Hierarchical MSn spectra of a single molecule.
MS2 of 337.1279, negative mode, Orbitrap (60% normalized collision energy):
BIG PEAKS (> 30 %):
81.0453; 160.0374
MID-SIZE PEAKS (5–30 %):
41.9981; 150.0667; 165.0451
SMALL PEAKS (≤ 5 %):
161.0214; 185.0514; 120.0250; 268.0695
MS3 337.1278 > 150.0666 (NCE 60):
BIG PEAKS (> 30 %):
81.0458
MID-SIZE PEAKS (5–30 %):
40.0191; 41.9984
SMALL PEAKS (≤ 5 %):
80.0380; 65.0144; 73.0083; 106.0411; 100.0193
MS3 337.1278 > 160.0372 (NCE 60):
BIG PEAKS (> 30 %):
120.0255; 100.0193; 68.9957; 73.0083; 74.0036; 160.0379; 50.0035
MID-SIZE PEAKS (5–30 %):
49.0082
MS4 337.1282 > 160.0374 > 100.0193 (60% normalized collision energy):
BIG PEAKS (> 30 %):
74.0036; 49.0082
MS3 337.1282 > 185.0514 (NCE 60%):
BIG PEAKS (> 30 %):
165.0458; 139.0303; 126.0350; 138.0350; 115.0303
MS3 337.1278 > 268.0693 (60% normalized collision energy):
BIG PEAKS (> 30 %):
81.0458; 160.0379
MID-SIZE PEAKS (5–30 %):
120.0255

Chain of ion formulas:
C16H16F3N4O- -(C9H8F3N)-> C7H8N3O-
C16H16F3N4O- -(C9H11N3O)-> C7H5F3N- -(F3H3)-> C7H2N-
1. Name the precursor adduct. [M-H]-
2. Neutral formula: C16H17F3N4O
3. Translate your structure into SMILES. Cc1ncc(C(=O)N2CCN(c3cccc(C(F)(F)F)c3)CC2)[nH]1
